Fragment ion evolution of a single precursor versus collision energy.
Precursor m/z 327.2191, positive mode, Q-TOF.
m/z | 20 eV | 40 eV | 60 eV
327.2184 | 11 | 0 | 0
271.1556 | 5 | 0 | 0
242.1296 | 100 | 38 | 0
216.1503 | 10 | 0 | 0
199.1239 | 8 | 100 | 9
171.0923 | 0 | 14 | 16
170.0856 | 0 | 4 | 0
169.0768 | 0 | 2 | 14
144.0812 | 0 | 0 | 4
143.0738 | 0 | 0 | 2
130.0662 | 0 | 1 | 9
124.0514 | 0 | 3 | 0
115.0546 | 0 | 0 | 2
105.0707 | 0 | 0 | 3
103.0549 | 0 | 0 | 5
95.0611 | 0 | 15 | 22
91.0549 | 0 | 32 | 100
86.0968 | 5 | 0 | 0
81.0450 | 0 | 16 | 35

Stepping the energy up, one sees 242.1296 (C14H16N3O+) lose its lead to 91.0549 (C7H7+).
1. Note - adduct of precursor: [M+H]+
2. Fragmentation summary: 242.1296 C14H16N3O+, 216.1503 C13H18N3+, 199.1239 C13H15N2+, 95.0611 C5H7N2+, 91.0549 C7H7+, 81.0450 C4H5N2+
3. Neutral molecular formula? C19H26N4O
4. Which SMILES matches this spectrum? CC1(C)CCN1C(=O)NCc1nccn1CCCc1ccccc1
